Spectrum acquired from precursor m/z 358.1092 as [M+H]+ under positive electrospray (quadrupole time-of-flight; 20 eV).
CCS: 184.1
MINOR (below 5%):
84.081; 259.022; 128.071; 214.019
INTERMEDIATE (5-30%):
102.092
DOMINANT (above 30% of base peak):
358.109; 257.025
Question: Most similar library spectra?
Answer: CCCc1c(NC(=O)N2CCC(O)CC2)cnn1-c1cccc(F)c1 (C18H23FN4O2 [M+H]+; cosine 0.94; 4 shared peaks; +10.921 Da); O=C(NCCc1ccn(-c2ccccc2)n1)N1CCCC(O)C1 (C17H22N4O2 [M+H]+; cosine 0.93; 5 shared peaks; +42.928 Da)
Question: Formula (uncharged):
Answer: C16H21Cl2N3O2
Question: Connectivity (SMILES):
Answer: CC1(O)CCN(C(=O)NC2CCN(c3ccc(Cl)cc3Cl)C2)C1
